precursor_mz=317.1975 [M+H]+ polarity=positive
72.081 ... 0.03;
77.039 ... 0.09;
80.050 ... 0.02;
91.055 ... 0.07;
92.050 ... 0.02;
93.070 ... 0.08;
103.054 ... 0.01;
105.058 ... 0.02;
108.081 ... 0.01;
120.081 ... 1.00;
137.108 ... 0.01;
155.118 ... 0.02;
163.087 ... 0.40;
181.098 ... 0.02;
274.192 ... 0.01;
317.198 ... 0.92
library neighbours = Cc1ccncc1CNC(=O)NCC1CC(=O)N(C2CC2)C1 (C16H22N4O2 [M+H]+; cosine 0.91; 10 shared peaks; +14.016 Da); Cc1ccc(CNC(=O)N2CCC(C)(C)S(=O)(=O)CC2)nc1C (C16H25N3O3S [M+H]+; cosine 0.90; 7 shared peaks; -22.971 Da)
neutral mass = 316.1899
candidate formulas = C17H24N4O2 (+0.9 ppm), C10H24N10S (-1.2 ppm), C12H27F3N4S (-2.0 ppm), C17H32OS2 (+2.4 ppm), C12H24F4N4O (+5.1 ppm); 19 CHNOPSFCl formulas within 10 ppm
formula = C17H24N4O2
fragments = 163.087 C9H11N2O+, 120.081 C8H10N+, 77.039 C6H5+
smiles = Cc1cc(C)c(CNC(=O)NCC2CC(=O)N(C3CC3)C2)cn1
instrument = Bruker timsTOF Pro 2
collision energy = stepped 20/40/60 eV
ccs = 171.7
